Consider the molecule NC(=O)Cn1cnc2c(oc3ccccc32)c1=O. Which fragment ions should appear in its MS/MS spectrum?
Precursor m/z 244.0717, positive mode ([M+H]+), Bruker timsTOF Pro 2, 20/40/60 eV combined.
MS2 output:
MAJOR (above 30% of base peak) at m/z 187.051, 244.072.
MODERATE (5-30%) at m/z 104.050, 132.045, 170.026, 77.039.
MINOR (below 5%) at m/z 114.034, 169.041, 89.039, 160.040, 116.050, 199.051.
